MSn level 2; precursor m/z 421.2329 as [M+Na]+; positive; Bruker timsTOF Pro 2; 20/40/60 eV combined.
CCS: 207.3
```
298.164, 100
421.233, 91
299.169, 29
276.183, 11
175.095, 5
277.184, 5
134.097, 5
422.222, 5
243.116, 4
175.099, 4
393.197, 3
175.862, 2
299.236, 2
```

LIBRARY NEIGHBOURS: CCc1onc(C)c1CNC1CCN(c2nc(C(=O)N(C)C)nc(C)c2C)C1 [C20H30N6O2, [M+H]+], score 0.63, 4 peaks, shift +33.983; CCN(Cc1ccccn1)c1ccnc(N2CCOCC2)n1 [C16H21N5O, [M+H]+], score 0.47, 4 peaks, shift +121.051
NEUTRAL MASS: 398.2430
FORMULA: C21H30N6O2
FRAGMENTS: 393.197 C19H26N6NaO2+, 298.164 C14H21N5NaO+, 276.183 C14H22N5O+, 175.099 C9H11N4+, 175.095 C7H12N4Na+
SMILES: Cc1nc(C(=O)N(C)C)nc(N2CCC(NCc3cc(C4CCC4)on3)C2)c1C
